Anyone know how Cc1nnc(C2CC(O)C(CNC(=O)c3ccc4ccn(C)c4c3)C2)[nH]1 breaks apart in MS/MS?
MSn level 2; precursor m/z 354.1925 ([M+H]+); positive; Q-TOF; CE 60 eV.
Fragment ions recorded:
moderate [5 to 30%]: 103.0546, 77.0390 [C6H5+], 128.0499 [C9H6N+]
major [over 30%]: 130.0655 [C9H8N+], 158.0608 [C10H8NO+]
CCS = 190.6
